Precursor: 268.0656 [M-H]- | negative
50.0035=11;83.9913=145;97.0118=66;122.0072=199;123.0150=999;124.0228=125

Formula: C12H15NO4S
Fragments: 124.0228 C6H6NS-, 123.0150 C6H5NS-, 122.0072 C6H4NS-, 97.0118 C5H5S-
Rdbe: 6
Smiles: CC(C)(C)OC(=O)N1CCc2sc(C(=O)O)cc21
Instrument: Orbitrap ID-X
Collision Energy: 60% (normalized)
